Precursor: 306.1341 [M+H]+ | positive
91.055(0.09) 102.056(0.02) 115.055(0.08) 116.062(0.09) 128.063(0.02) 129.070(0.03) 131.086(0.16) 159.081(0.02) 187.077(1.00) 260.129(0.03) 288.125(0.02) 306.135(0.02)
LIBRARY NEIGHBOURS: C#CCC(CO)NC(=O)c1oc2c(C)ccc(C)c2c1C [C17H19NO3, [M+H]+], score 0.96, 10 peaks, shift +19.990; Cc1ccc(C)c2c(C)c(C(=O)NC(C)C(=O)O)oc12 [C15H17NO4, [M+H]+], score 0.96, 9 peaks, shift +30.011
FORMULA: C16H19NO5
FRAGMENTS: 187.077 C12H11O2+; 131.086 C10H11+; 129.070 C10H9+; 116.062 C9H8+; 115.055 C9H7+
GROUPS: carboxylic acid; amide; alcohol; benzene ring; furan
SMILES: Cc1ccc(C)c2c(C)c(C(=O)NC(C(=O)O)C(C)O)oc12
NAME: (2S,3R)-3-hydroxy-2-[(3,4,7-trimethyl-1-benzofuran-2-yl)formamido]butanoic acid
INSTRUMENT: Bruker timsTOF Pro 2
COLLISION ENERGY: stepped 20/40/60 eV
CCS: 172.5
